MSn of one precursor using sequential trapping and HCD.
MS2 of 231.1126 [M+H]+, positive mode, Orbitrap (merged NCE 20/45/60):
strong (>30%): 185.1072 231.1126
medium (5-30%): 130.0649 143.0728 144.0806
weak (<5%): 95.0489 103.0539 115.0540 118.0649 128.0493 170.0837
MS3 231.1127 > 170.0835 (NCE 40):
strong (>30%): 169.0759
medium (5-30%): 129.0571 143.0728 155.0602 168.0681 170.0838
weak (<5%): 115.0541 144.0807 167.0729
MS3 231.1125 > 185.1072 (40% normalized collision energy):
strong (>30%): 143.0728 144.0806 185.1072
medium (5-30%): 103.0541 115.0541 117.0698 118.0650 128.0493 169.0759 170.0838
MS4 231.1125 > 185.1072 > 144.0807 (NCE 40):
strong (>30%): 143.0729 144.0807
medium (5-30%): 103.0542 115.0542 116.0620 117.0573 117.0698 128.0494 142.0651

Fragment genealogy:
C13H15N2O2+ -(C2H5O2)-> C11H10N2+
C13H15N2O2+ -(CH2O2)-> C12H13N2+ -(C2H3N)-> C10H10N+
Formula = C13H14N2O2
Smiles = Cc1nn(-c2ccccc2)c(C)c1CC(=O)O
